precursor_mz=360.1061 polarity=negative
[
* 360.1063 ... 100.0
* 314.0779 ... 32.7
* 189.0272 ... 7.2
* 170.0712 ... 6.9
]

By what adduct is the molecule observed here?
[M-H]-
Determine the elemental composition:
C17H14F3N5O
The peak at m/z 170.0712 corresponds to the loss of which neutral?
C7H5F3N2O
Putative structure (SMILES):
Cc1cc2ncc3c(n2n1)CCN(C(=O)c1ccc(C(F)(F)F)nc1)C3
Which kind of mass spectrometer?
Orbitrap ID-X
Energy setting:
NCE 20%
